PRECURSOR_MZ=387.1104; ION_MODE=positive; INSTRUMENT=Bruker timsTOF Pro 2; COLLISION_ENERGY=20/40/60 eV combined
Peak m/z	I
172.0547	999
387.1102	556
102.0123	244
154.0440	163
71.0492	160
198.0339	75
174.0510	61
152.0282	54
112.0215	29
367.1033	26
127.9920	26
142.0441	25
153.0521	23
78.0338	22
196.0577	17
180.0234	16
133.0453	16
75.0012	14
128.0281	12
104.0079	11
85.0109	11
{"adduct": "[M+H]+", "formula": "C16H17F3N4O2S", "smiles": "O=C(NCCc1ccc(C(F)(F)F)cc1)Nc1nnc(C2CCCO2)s1"}
